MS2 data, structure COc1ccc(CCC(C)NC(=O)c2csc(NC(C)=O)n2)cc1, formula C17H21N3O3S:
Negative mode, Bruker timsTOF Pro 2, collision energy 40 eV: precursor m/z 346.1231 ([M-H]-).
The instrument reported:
Abundant [over 30%] | 83.0247 / 99.0023 [C3H3N2S-] / 107.0253 / 141.0127 [C5H5N2OS-] / 304.1108 [C15H18N3O2S-]
Less abundant [5 to 30%] | 70.9837 / 81.9754 [C3NS-] / 82.0303 [C4H4NO-] / 114.0014 [C4H4NOS-] / 142.0075 [C4H4N3OS-] / 169.0323 / 211.0414 / 289.0858 / 289.0912 / 331.0996 [C16H17N3O3S-] / 346.1231 [C17H20N3O3S-]
